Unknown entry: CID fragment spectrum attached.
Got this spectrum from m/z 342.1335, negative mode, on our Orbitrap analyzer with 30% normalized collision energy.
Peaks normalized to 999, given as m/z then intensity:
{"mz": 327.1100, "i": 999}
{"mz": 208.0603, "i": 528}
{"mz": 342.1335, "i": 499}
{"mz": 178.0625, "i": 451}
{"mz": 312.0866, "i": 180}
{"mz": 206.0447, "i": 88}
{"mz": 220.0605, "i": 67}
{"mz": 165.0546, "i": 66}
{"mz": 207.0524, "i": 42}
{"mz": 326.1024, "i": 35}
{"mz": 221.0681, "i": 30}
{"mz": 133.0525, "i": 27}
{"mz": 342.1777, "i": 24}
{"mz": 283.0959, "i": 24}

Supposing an [M-H]- ion, M works out to 342.1335 + 1.0073 = 343.1408 Da.
5 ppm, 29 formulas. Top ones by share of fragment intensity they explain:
C19H21NO5 -3.5 ppm, 99%
C10H23FN5O5P -3.8 ppm, 73%
C11H23ClFN5O4 -4.3 ppm, 73%
On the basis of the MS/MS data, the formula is C19H21NO5 (-3.5 ppm; 10 rings and double bonds).
Interpreting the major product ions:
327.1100 C18H17NO5-, loss of a methyl radical (CH3)
312.0866 C17H14NO5-, loss of C2H6
208.0603 C10H10NO4-, loss of C9H10O
206.0447 C10H8NO4-, loss of C9H12O
178.0625 C10H10O3-, loss of C9H10NO2
Here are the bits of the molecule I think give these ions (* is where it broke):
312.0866 *Oc1cc(C=CC(=O)NCCc2ccc(O)cc2)cc(O*)c1O
178.0625 *C=Cc1cc(OC)c(O)c(OC)c1
Taken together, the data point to N-Trans-Sinapoyltyramine (C19H21NO5; COc1cc(C=CC(=O)NCCc2ccc(O)cc2)cc(OC)c1O).
Isomeric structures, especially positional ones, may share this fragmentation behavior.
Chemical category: Cinnamic acids and derivatives
Organism(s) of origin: Raphanus sativus, Lindera glauca
